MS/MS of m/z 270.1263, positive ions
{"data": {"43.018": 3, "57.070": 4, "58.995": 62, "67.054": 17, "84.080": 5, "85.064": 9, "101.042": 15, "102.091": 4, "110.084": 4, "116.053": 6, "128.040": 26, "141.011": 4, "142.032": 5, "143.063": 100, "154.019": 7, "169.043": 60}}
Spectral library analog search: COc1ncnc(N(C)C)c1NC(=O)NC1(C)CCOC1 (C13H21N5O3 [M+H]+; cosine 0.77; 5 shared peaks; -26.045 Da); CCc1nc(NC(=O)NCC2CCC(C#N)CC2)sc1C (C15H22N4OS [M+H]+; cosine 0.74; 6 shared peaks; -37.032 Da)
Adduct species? [M+H]+
Possible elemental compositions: C10H21FNO4P (-0.7 ppm), C11H21ClFNO3 (-1.4 ppm), C12H19N3O2S (-2.9 ppm), C13H20NO3P (+3.5 ppm), C10H13F2N7 (-3.8 ppm); 9 CHNOPSFCl formulas within 5 ppm
Candidate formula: C12H19N3O2S
Precursor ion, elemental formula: C12H20N3O2S+
Main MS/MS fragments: 169.043 C7H9N2OS+; 154.019 C6H6N2OS+; 143.063 C6H11N2S+; 141.011 C5H5N2OS+; 128.040 C5H8N2S+; 85.064 C5H9O+; 84.080 C5H10N+; 67.054 C5H7+
Identify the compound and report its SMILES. CCc1nc(NC(=O)NCC2CCCO2)sc1C
MS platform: Orbitrap ID-X
Energy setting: 60% (normalized)
